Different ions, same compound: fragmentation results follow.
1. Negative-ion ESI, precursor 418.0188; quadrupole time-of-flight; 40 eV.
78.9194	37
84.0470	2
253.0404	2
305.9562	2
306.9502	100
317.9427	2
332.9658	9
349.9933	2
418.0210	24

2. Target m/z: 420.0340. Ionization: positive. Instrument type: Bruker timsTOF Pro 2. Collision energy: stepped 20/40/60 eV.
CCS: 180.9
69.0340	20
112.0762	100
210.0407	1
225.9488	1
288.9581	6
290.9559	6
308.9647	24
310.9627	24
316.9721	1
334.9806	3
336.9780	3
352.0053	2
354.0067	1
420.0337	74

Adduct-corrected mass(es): 419.0261 from 418.0188 as [M-H]-; 419.0267 from 420.0340 as [M+H]+.
Composition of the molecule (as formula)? C16H14BrF4N3O. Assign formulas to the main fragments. from the [M+H]+ precursor, 334.9806 C12H8BrF4N2+; 308.9647 C10H6BrF4N2+; 288.9581 C10H5BrF3N2+; 112.0762 C6H10NO+; 69.0340 C4H5O+. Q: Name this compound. N-(2-{[6-bromo-8-fluoro-2-(trifluoromethyl)quinolin-4-yl]amino}ethyl)cyclopropanecarboxamide. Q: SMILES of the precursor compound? O=C(NCCNc1cc(C(F)(F)F)nc2c(F)cc(Br)cc12)C1CC1.
